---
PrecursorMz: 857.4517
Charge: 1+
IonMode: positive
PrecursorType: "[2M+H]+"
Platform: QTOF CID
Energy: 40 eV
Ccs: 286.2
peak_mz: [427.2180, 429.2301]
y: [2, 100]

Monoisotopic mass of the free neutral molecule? 428.2212
Predicted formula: C26H28N4O2
Annotate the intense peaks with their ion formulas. 429.2301 C26H29N4O2+
